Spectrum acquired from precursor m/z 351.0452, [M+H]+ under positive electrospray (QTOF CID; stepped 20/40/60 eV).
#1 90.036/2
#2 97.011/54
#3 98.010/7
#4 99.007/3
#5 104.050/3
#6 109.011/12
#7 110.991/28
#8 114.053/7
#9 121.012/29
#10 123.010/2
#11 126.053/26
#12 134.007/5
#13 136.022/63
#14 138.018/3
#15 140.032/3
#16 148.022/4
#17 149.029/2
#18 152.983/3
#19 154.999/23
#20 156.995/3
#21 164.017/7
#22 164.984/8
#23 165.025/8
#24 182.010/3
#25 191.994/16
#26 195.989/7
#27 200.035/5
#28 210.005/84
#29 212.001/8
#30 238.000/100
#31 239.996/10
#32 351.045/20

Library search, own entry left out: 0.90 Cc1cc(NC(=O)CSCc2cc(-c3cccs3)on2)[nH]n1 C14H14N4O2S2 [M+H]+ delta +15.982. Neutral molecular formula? C13H13F3N2O2S2. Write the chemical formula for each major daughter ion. 238.000 C10H8NO2S2+; 200.035 C6H9F3NOS+; 195.989 C8H6NOS2+; 164.017 C8H6NOS+; 148.022 C5H7FNOS+; 138.018 C4H6F2NS+; 126.053 C4H7F3N+; 114.053 C3H7F3N+. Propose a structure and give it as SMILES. CN(CC(F)(F)F)C(=O)CSCc1cc(-c2cccs2)on1.
